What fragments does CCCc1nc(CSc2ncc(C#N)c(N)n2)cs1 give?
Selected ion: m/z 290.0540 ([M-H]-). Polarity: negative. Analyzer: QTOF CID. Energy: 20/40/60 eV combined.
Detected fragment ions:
strong (>30%): 151.0084 256.0659 290.0537
medium (5-30%): 90.0099 92.0253 150.0005 204.0351 214.0191
weak (<5%): 116.0252 119.0364 182.0486 241.0405
Ion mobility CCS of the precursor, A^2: 171.2
